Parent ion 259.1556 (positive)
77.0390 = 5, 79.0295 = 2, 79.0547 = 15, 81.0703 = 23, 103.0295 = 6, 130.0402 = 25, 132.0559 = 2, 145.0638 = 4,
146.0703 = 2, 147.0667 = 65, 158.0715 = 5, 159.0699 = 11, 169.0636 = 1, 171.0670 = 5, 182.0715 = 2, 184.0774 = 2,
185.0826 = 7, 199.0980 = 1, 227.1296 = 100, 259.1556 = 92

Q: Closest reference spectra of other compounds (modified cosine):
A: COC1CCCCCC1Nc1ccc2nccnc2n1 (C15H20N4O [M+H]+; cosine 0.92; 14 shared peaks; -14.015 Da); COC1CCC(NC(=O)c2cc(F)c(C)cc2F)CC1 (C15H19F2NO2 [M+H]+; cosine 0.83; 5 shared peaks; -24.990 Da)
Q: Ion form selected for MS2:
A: [M+H]+
Q: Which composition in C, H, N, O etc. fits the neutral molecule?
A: C14H18N4O
Q: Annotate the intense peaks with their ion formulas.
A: 227.1296 C13H15N4+, 147.0667 C7H7N4+, 130.0402 C7H4N3+, 81.0703 C6H9+, 79.0547 C6H7+
Q: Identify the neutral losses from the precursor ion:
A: CH4O (methanol) to 227.1296
Q: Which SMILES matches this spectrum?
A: COC1CCCCC1Nc1ccc2nccnc2n1
Q: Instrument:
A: Bruker timsTOF Pro 2
Q: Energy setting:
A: 20/40/60 eV combined
Q: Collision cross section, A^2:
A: 157.5
